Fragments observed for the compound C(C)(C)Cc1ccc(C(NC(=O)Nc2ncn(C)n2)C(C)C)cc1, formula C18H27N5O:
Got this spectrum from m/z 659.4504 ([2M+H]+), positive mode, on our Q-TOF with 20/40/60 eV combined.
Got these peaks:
#	Ion m/z	RA	assignment
1	85.1017	6
2	142.0725	46	C4H8N5O+
3	189.1635	100	C14H21+
4	330.2278	15	C18H28N5O+
CCS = 257.4
